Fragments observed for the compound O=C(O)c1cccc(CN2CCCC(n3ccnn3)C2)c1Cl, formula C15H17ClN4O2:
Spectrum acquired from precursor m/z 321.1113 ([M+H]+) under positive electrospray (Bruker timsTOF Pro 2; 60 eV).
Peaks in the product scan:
strong (>30%): 77.0391 [C6H5+] 105.0340 [C7H5O+] 133.0287 [C8H5O2+] 169.0052 [C8H6ClO2+]
medium (5-30%): 82.0662 [C5H8N+] 115.0551 125.0159 [C7H6Cl+]
weak (<5%): 68.0504 [C4H6N+] 95.0599 [C5H7N2+] 113.0152 [C6H6Cl+] 122.9996 [C7H4Cl+] 131.0725 [C9H9N+] 141.0092 200.1078 [C13H14NO+]
CCS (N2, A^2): 173.2
